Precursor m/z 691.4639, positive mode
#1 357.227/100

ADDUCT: [2M+Na]+
NEUTRAL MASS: 334.2369
FORMULA: C18H30N4O2
FRAGMENTS: 357.227 C18H30N4NaO2+
INSTRUMENT: Bruker timsTOF Pro 2
COLLISION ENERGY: 20 eV
CCS: 275.9
